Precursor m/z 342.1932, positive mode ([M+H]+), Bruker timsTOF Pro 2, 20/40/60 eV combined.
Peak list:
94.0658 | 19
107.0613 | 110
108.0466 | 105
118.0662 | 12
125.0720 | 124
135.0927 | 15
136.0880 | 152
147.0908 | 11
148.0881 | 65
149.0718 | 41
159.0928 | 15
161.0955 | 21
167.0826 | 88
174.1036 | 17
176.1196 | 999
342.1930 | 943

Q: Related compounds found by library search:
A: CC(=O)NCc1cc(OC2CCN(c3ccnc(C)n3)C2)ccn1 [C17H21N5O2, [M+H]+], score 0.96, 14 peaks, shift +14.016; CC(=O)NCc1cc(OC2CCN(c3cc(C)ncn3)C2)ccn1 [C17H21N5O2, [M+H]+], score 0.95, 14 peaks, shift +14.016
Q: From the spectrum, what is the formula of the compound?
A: C18H23N5O2
Q: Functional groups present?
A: amide, pyridine, pyrrolidine, pyrimidine
Q: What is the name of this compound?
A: N-[(4-{[1-(2,6-dimethylpyrimidin-4-yl)pyrrolidin-3-yl]oxy}pyridin-2-yl)methyl]acetamide
Q: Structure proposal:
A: c1(OC2CCN(c3cc(C)nc(C)n3)C2)ccnc(CNC(C)=O)c1
